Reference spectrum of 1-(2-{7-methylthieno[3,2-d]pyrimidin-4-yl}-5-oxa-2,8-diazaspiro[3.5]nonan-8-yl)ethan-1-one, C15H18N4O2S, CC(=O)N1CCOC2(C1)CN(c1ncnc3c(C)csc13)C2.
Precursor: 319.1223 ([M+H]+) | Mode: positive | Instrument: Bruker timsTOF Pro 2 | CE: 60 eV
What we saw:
high [>30%] | 149.017 151.033 178.044
mid [5-30%] | 97.011 122.006 124.022
low [<5%] | 80.050 112.076 147.002 166.044
CCS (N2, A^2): 173.1
